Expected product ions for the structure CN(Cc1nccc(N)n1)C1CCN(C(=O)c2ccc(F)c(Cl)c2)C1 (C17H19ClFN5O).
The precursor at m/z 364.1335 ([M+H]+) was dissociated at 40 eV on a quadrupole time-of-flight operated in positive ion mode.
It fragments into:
96.056 22 C4H6N3+
122.071 3 C6H8N3+
123.067 9 C5H7N4+
128.991 4 C6H3ClF+
137.083 7 C6H9N4+
138.090 8
139.098 23 C6H11N4+
156.986 100 C7H3ClFO+
163.098 4 C8H11N4+
200.027 2 C9H8ClFNO+
226.043 39 C11H10ClFNO+
336.104 3 C15H16ClFN5O+
364.133 3 C17H20ClFN5O+
